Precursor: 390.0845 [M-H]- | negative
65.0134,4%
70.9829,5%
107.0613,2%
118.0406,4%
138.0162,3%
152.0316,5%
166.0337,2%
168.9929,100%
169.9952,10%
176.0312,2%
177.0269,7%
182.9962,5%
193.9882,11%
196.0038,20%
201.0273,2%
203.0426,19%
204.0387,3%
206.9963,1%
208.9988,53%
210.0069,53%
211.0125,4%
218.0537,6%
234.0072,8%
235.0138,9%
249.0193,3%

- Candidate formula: C17H15F2N5O2S
- Report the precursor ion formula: C17H14F2N5O2S-
- Please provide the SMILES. CC1(Cn2cc(C(=O)Nc3nc(-c4ccc(F)c(F)c4)cs3)nn2)COC1
- Which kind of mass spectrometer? Bruker timsTOF Pro 2
- CE: 60 eV
- Collision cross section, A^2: 199.7
